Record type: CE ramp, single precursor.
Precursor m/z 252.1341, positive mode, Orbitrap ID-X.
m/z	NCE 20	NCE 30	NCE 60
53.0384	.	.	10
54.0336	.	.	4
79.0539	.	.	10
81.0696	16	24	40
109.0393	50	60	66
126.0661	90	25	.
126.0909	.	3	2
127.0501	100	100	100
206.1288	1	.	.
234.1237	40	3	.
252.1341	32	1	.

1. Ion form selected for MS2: [M+H]+
2. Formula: C12H17N3O3
3. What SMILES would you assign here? O=C(O)C1CCC(NC(=O)c2cc(C)[nH]n2)CC1
